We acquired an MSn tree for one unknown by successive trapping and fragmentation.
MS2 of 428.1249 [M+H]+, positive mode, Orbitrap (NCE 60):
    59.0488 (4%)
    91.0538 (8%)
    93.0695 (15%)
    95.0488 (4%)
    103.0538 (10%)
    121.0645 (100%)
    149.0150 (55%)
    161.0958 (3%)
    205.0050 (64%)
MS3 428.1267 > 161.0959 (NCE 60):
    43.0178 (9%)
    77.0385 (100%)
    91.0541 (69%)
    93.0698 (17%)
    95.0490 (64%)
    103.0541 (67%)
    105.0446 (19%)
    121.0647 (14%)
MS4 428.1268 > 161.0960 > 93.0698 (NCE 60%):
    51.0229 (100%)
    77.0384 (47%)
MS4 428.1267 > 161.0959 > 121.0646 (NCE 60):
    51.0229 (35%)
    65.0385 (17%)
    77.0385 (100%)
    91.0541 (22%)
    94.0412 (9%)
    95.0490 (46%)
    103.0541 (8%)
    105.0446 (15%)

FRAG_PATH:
C23H23ClNO5+ -(C12H10ClNO4)-> C11H13O+ -(C4H4O)-> C7H9+
C23H23ClNO5+ -(C12H10ClNO4)-> C11H13O+ -(C3H4)-> C8H9O+
{"formula": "C23H22ClNO5", "name": "2-[4-(2-{[5-(4-chlorophenyl)-2-furoyl]amino}ethyl)phenoxy]-2-methylpropanoic acid", "smiles": "CC(C)(Oc1ccc(CCNC(=O)c2ccc(-c3ccc(Cl)cc3)o2)cc1)C(=O)O"}
